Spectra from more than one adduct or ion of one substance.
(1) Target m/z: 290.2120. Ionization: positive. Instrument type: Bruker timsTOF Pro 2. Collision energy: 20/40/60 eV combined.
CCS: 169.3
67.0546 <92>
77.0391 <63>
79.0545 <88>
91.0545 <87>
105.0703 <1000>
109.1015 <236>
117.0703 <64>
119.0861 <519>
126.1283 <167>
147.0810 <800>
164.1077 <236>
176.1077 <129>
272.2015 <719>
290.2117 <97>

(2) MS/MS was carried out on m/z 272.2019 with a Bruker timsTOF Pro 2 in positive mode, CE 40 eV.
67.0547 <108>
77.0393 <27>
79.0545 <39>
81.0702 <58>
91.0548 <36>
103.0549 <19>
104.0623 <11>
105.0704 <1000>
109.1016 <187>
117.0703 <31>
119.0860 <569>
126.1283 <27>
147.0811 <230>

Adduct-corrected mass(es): 289.2047 from 290.2120 as [M+H]+, 289.2052 from 272.2019 as [M+H-H2O]+.
Q: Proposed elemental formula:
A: C18H27NO2
Q: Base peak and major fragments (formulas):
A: from the [M+H]+ precursor, 272.2015 C18H26NO+; 164.1077 C10H14NO+; 147.0810 C10H11O+; 119.0861 C9H11+; 105.0703 C8H9+
Q: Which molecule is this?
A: N-[(2-hydroxy-1-methylcyclohexyl)methyl]-3-(4-methylphenyl)propanamide
Q: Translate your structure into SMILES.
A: Cc1ccc(CCC(=O)NCC2(C)CCCCC2O)cc1
